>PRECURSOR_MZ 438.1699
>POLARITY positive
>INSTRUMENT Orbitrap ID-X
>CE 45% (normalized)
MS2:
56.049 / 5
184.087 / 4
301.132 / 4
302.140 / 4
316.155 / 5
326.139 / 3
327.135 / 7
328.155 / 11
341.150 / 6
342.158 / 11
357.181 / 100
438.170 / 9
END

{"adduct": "[M+H]+", "neutral_mass": "437.1634", "precursor_ion": "C21H24N7O2S+", "formula": "C21H23N7O2S", "rdbe": "14", "smiles": "Cc1ccc(Nc2nccc(N(C)c3ccc4c(C)n(C)nc4c3)n2)cc1S(N)(=O)=O", "name": "Pazopanib"}
